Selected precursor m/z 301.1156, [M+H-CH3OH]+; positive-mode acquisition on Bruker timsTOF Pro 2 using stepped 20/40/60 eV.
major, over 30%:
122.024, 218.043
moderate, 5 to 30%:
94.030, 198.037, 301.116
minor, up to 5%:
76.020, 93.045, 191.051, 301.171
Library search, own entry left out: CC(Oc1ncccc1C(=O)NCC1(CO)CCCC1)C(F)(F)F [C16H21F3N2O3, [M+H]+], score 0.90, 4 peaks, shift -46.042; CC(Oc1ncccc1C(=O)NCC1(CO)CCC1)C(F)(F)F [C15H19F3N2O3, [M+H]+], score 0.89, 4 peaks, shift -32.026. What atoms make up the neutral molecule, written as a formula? C15H19F3N2O3. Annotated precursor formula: C14H16F3N2O2+. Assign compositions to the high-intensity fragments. 218.043 C9H7F3NO2+; 198.037 C9H6F2NO2+; 122.024 C6H4NO2+. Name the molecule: N-[(1-methoxycyclobutyl)methyl]-2-[(1,1,1-trifluoropropan-2-yl)oxy]pyridine-3-carboxamide. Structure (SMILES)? COC1(CNC(=O)c2cccnc2OC(C)C(F)(F)F)CCC1.
